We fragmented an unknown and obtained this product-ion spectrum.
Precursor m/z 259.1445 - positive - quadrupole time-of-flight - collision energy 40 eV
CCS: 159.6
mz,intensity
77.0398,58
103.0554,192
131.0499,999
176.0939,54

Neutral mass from [M+H]+: 259.1445 - 1.0073 = 258.1372 Da.
Against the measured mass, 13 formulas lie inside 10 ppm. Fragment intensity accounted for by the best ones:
C6H20FN6O2P +1.1 ppm, 96%
C8H18N8S -1.1 ppm, 19%
C15H18N2O2 +1.5 ppm, 100%
C10H19ClN6 +4.8 ppm, 81%
C8H15FN8O +7.5 ppm, 96%
Preferred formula C15H18N2O2 -- +1.5 ppm, RDBE 8, strongest fragment support.
Fragment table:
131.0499 C9H7O+, loss of C6H12N2O
103.0554 C8H7+, loss of C7H12N2O2
77.0398 C6H5+, loss of C9H14N2O2; phenyl
For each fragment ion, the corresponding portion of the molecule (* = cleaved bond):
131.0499 *Cc1coc2ccccc12
Confirmed: CC1CN(Cc2coc3ccccc23)CC1C(N)=O (C15H18N2O2).
